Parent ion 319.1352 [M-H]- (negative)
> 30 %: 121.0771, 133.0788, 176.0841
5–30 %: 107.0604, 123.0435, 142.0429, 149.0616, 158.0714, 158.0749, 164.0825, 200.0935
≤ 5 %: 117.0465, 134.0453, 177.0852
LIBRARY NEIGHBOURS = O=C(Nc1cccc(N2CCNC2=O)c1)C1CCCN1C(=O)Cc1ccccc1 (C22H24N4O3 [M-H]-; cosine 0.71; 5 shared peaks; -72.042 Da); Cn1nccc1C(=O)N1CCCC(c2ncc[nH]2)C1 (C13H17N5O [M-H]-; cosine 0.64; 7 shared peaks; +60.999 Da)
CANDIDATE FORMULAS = C14H20N6OS (+1.7 ppm), C9H15F3N10 (-2.7 ppm), C16H21ClN4O (+6.5 ppm), C16H20F4O2 (+7.9 ppm); 40 CHNOPSFCl formulas within 10 ppm
FORMULA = C14H20N6OS
SMILES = CC(C)c1nsc(NCC2CCn3ncc(C(N)=O)c3C2)n1
NAME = 5-({[3-(propan-2-yl)-1,2,4-thiadiazol-5-yl]amino}methyl)-4H,5H,6H,7H-pyrazolo[1,5-a]pyridine-3-carboxamide
INSTRUMENT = Bruker timsTOF Pro 2
COLLISION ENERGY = 60 eV
CCS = 178.1
